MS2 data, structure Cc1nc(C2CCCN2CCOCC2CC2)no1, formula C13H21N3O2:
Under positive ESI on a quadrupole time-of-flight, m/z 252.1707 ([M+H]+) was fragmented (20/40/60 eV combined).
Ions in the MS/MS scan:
70.0655 [3] <C4H8N+> / 96.0811 [6] <C6H10N+> / 98.0968 [16] <C6H12N+> / 114.0916 [11] <C6H12NO+> / 168.1388 [100] <C10H18NO+> / 180.1138 [4] <C9H14N3O+> / 252.1709 [7] <C13H22N3O2+>
CCS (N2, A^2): 157.7
